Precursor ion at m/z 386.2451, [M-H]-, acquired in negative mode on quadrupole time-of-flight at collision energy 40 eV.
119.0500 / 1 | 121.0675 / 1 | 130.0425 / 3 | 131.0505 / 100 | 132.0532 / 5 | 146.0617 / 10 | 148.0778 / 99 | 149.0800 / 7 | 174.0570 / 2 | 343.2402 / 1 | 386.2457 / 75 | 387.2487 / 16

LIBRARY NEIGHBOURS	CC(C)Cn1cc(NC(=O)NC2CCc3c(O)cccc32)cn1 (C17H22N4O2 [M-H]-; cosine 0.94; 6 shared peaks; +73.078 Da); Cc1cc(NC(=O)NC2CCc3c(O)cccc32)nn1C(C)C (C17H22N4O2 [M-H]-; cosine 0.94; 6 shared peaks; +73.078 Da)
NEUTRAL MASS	387.2522
FORMULA	C22H33N3O3
SMILES	O=C(NCC1(CN2CCOCC2)CCCCC1)NC1CCc2c(O)cccc21
